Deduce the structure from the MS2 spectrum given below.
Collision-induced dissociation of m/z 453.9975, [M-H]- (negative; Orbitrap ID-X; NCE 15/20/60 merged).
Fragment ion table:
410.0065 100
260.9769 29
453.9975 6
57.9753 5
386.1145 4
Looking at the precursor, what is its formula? C22H13ClNO4S2-. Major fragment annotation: 410.0065 C21H13ClNO2S2-, 260.9769 C13H6ClO2S-, 57.9753 CNS-. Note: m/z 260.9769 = C13H6ClO2S-. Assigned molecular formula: C22H14ClNO4S2. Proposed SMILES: O=C(O)c1cc(-c2ccc(C=C3SC(=S)N(Cc4ccccc4)C3=O)o2)ccc1Cl. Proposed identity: 4E2RCat.
